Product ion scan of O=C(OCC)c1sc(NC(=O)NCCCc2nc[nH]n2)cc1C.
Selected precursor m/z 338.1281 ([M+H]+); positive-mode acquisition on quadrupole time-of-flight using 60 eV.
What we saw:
#m/e;Abund;assignment
68.0508;2;C4H6N+
80.0503;8;
81.0578;10;
82.0405;45;C3H4N3+
85.0110;5;
94.0661;5;
110.0060;6;C5H4NS+
110.0719;100;C5H8N3+
112.0220;8;C5H6NS+
113.0300;20;C5H7NS+
114.0377;6;C5H8NS+
140.0168;11;C6H6NOS+
158.0287;2;C6H8NO2S+
165.9961;6;C7H4NO2S+
Ion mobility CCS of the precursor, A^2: 189.4
